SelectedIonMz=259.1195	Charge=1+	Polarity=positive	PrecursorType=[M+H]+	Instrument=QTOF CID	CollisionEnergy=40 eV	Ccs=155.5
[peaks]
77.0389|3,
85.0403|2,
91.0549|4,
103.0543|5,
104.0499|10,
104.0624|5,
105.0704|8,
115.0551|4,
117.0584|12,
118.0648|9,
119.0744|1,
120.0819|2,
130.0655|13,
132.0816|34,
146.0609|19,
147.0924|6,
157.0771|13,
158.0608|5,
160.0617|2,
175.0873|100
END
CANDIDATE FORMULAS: C13H14N4O2 (+2.1 ppm), C8H14F4N4O (+7.2 ppm), C12H18O6 (+7.3 ppm); 17 CHNOPSFCl formulas within 10 ppm
FORMULA: C13H14N4O2
FRAGMENTS: 175.0873 C10H11N2O+, 146.0609 C9H8NO+, 132.0816 C9H10N+
SMILES: Cc1noc(CNc2ccc3c(c2)C(=O)NCC3)n1
